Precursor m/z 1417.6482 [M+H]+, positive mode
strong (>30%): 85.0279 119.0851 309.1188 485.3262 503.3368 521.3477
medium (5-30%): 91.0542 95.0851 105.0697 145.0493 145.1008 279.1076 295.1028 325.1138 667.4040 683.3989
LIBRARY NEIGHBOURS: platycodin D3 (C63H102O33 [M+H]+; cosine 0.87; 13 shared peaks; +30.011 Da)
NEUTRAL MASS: 1416.6409
FORMULA: C64H104O34
FRAGMENTS: 325.1138 C12H21O10+; 309.1188 C12H21O9+; 295.1028 C11H19O9+; 279.1076 C11H19O8+; 145.0493 C6H9O4+; 85.0279 C4H5O2+
NP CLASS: Terpenoids; Triterpenoids
SMILES: CC1OC(OC2C(OC(=O)C34CCC(C)(C)CC3C3=CCC5C6(C)CC(O)C(OC7OC(COC8OC(COC9OC(CO)C(O)C(O)C9O)C(O)C(O)C8O)C(O)C(O)C7O)C(CO)(CO)C6CCC5(C)C3(C)CC4O)OCC(O)C2O)C(O)C(O)C1OC1OCC(O)C(O)C1O
NAME: Deapi-platycoside E
INSTRUMENT: Orbitrap ID-X
COLLISION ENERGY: NCE 15/20/60 merged
